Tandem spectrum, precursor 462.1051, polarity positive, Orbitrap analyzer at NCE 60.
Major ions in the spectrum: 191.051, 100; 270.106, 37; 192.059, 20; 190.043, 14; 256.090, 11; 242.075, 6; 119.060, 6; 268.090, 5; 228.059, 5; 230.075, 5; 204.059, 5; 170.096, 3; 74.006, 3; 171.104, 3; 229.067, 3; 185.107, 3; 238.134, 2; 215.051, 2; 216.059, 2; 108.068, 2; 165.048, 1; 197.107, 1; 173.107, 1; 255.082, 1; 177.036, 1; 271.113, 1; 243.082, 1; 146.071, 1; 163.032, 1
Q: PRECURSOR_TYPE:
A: [M+H]+
Q: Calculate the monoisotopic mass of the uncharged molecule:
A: 461.0976
Q: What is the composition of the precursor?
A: C22H22ClFN3O3S+
Q: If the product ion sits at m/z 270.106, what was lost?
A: C7H6ClFO3
Q: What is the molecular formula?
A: C22H21ClFN3O3S
Q: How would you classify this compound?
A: Phenol ethers
Q: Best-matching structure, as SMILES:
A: O=C(O)C1(Cc2cccc(Nc3nccs3)n2)CCC(Oc2cccc(Cl)c2F)CC1
